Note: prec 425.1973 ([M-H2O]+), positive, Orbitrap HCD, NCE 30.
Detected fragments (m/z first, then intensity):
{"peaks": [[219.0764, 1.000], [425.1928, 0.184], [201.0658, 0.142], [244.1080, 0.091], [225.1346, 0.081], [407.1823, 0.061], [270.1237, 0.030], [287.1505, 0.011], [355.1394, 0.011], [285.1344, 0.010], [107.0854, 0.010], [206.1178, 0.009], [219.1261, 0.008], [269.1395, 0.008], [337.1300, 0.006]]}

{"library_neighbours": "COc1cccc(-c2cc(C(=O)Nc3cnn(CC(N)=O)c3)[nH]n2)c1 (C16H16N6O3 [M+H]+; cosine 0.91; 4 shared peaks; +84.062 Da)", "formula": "C24H25N7O2", "rdbe": "16"}
